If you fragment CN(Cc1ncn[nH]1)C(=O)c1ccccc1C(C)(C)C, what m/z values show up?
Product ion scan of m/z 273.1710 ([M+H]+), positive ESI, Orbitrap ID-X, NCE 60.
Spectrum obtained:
strong (>30%): 91.0539 128.0618 [C10H8+] 143.0854 [C11H11+]
medium (5-30%): 55.0540 [C4H7+] 105.0696 115.0540 [C9H7+] 145.0647 [C10H9O+] 161.0960 [C11H13O+]
weak (<5%): 43.0177 [C2H3O+] 97.0074 117.0697 [C9H9+] 141.0697 [C11H9+] 146.0725 [C10H10O+] 155.0604
